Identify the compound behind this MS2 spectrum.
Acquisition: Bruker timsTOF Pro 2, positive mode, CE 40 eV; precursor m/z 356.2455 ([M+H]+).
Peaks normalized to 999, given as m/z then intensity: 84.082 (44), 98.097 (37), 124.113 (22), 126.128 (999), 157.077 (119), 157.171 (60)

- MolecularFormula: C20H29N5O
- Write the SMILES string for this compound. CCCN1CCC(N(C)C(=O)NCc2ccc(-n3cccn3)cc2)CC1
